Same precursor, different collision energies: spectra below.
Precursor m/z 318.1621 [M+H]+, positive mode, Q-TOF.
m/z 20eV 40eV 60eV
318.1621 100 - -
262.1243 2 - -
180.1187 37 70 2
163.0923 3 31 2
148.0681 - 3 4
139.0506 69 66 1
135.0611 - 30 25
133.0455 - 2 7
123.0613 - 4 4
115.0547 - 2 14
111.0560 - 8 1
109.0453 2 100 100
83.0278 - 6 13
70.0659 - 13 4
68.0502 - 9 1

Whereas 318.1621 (C17H21FN3O2+) is the most intense fragment under gentle conditions, 109.0453 (C7H6F+) prevails under harsh ones.
Fragmentation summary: 180.1187 C11H15FN+, 163.0923 C11H12F+, 139.0506 C6H7N2O2+, 135.0611 C9H8F+, 115.0547 C9H7+, 109.0453 C7H6F+, 70.0659 C4H8N+. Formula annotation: C17H20FN3O2. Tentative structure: Cc1noc(CCC(=O)N2CCCC2Cc2cccc(F)c2)n1.
